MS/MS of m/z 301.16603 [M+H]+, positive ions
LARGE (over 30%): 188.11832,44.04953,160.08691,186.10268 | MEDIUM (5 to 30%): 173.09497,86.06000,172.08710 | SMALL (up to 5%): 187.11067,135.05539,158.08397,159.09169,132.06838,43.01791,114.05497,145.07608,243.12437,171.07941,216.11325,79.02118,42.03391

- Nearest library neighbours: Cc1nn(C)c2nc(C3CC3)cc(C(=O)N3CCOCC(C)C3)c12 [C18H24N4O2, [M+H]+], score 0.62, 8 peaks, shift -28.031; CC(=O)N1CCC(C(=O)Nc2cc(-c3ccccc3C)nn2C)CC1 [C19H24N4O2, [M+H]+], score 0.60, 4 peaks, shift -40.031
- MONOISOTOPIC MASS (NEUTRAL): 300.1586
- Formulas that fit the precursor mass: C16H20N4O2 (+0.4 ppm), C9H20N10S (-1.9 ppm), C11H21ClN8 (+3.3 ppm); 13 CHNOPSFCl formulas within 5 ppm
- Write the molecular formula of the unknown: C16H20N4O2
- Best-matching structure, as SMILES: CC(=O)N(C)CC(=O)N1CCCc2c1ccc1c2ncn1C
- Instrument: Orbitrap ID-X
- CE: NCE 60%
